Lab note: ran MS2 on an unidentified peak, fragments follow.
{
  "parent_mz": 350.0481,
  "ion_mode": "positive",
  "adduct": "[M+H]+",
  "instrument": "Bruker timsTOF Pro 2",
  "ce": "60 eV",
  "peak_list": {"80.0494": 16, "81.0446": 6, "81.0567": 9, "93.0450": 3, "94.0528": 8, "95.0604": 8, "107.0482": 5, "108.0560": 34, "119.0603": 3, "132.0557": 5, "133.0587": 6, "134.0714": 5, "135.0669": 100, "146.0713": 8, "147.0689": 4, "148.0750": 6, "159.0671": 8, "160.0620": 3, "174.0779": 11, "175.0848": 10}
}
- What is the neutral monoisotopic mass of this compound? 349.0400
- What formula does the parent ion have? C14H13ClN5O2S+
- Annotate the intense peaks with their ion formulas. 174.0779 C8H8N5+, 159.0671 C8H7N4+, 95.0604 C5H7N2+, 94.0528 C5H6N2+, 93.0450 C5H5N2+, 81.0446 C4H5N2+
- What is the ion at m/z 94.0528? C5H6N2+
- What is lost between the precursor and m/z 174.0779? C6H5ClO2S
- Give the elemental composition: C14H12ClN5O2S
- Equivalents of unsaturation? 11
- Identify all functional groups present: sulfonamide, benzene ring, pyrazole, aryl chloride
- Compound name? 3-chloro-N-[1-(6-methylpyridazin-3-yl)-1H-pyrazol-5-yl]benzene-1-sulfonamide
- What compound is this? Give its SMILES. Cc1ccc(-n2nccc2NS(=O)(=O)c2cccc(Cl)c2)nn1
